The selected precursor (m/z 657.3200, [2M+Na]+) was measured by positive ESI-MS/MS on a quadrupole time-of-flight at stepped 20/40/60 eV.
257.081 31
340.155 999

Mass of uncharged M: 317.1652. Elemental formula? C16H20FN5O. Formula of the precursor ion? C32H40F2N10NaO2+. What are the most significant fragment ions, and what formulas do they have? 257.081 C11H11FN4NaO+. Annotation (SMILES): CN(Cc1ccccc1F)C(=O)c1cn(C2CCNCC2)nn1. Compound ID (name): N-[(2-fluorophenyl)methyl]-N-methyl-1-(piperidin-4-yl)-1H-1,2,3-triazole-4-carboxamide.
